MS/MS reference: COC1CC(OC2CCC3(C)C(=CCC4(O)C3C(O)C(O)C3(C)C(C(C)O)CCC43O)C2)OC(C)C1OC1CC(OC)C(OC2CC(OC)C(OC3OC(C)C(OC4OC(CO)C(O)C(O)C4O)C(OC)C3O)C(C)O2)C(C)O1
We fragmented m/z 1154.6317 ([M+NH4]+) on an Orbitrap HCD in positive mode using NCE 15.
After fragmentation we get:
Major, over 30%: m/z 97.0646	145.0858	273.1335	347.2222 [C21H31O4+]	365.2325 [C21H33O5+]	383.2435 [C21H35O6+]
Moderate, 5 to 30%: m/z 95.0489	329.2116 [C21H29O3+]
